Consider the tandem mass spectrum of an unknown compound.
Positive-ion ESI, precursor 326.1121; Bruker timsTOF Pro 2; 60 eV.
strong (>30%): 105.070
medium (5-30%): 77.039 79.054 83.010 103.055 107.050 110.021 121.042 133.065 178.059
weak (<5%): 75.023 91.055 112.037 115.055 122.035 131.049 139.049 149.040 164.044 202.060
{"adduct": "[M+H]+", "precursor_ion": "C15H15F3N3O2+", "fragments": "107.050 C7H7O+; 105.070 C8H9+; 103.055 C8H7+; 79.054 C6H7+; 77.039 C6H5+", "diagnostic_ions": "77.039 = phenyl", "formula": "C15H14F3N3O2", "smiles": "O=C(Nc1cnn(CC(F)(F)F)c1)C1COc2ccccc2C1"}
